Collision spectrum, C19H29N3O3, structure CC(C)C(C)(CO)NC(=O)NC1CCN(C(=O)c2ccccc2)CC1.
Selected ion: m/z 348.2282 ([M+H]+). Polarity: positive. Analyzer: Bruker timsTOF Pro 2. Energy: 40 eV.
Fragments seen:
strong [above 30% of base peak]	105.034 [C7H5O+] 188.107 [C12H14NO+]
medium [5-30%]	77.039 [C6H5+] 205.134 [C12H17N2O+]
weak [below 5%]	83.086 [C6H11+] 118.123 [C6H16NO+] 134.061 [C8H8NO+] 231.114 [C13H15N2O2+]
